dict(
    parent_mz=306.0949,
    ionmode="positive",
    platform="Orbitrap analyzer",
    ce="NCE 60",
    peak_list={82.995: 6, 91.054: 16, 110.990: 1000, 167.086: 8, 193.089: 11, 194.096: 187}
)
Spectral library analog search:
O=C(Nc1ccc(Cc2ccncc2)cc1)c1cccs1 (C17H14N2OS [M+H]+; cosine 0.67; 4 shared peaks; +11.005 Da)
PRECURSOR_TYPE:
[M+H]+
Formula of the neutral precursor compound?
C19H15NOS
Structure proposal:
O=C(c1cccs1)N1c2ccccc2CCc2ccccc21
